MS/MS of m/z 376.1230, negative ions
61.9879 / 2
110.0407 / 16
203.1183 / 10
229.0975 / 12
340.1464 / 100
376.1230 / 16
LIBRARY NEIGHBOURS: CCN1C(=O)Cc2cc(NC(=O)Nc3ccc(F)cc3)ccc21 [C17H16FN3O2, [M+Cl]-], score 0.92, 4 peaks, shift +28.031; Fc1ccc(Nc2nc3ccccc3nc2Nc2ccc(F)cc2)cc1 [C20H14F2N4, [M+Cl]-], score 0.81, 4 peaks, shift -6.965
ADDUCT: [M+Cl]-
NEUTRAL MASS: 341.1540
CANDIDATE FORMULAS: C11H24FN5O4S (+0.9 ppm), C19H20FN3O2 (-1.0 ppm), C14H21ClFN7 (+1.5 ppm), C11H22ClF2N7O (-1.9 ppm), C13H26Cl2FN5 (-3.9 ppm); 24 CHNOPSFCl formulas within 5 ppm
FORMULA: C19H20FN3O2
RDBE: 11
GROUPS: amide; urea; benzene ring; aryl fluoride
SMILES: CCC(=O)N1CCc2ccc(NC(=O)Nc3ccccc3F)cc2C1
INSTRUMENT: Orbitrap ID-X
COLLISION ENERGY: NCE 15
